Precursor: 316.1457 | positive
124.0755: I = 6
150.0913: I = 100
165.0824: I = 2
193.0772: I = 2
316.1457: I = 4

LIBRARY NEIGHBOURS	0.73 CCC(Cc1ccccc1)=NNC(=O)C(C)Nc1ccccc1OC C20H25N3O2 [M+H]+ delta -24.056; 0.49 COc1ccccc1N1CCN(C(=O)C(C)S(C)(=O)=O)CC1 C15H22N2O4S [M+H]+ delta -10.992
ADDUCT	[M+H]+
CANDIDATE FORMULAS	C17H18FN3O2 (+0.4 ppm), C11H24Cl2FN5 (-2.7 ppm), C9H25N5O3S2 (-4.6 ppm); 18 CHNOPSFCl formulas within 5 ppm
FORMULA	C17H18FN3O2
FRAGMENTS	150.0913 C9H12NO+; 124.0755 C7H10NO+
SMILES	COc1ccccc1NC(C)C(=O)NN=Cc1ccc(F)cc1
INSTRUMENT	Orbitrap ID-X
COLLISION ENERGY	NCE 20%
